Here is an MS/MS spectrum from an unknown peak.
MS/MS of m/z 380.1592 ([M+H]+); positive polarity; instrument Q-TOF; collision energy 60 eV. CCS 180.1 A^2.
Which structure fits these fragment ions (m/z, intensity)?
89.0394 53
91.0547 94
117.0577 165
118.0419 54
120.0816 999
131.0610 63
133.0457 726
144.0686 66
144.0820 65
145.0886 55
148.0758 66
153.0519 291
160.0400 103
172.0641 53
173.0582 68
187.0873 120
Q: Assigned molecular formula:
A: C19H20F3N3O2
Q: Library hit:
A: N-methyl-4-[({[(1R)-1-[4-(trifluoromethyl)phenyl]ethyl]carbamoyl}amino)methyl]benzamide
Q: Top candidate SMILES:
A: c1(C(C)NC(=O)NCc2ccc(C(=O)NC)cc2)ccc(C(F)(F)F)cc1
